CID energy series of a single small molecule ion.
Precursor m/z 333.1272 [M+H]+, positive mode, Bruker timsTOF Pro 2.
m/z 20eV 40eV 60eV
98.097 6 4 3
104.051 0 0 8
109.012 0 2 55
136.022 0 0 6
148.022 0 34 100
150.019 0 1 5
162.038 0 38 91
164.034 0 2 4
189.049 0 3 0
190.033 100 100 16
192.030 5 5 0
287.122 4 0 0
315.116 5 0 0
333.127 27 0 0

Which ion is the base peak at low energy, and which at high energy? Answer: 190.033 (C10H8NOS+) and 148.022 (C8H6NS+), respectively.
1. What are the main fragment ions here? 190.033 C10H8NOS+, 162.038 C9H8NS+, 148.022 C8H6NS+
2. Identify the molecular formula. C17H20N2O3S
3. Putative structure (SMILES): O=C(CCc1nc2ccccc2s1)NC1(C(=O)O)CCCCC1
